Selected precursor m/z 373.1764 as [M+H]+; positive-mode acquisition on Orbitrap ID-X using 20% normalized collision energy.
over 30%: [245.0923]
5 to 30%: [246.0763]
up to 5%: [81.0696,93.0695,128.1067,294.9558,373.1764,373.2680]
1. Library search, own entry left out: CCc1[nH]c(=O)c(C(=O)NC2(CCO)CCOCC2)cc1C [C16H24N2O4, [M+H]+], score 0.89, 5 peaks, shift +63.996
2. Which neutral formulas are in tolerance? C11H26FN6O5P (+1.3 ppm), C20H24N2O5 (+1.6 ppm), C10H25FN8O4S (-3.3 ppm); 37 CHNOPSFCl formulas within 5 ppm
3. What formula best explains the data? C20H24N2O5
4. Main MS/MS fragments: 246.0763 C13H12NO4+, 245.0923 C13H13N2O3+
5. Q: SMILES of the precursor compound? c1cc(Oc2cccc(OC)c2)cnc1C(=O)NC1(CCO)CCOCC1
6. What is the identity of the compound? N-[4-(2-hydroxyethyl)oxan-4-yl]-5-(3-methoxyphenoxy)pyridine-2-carboxamide
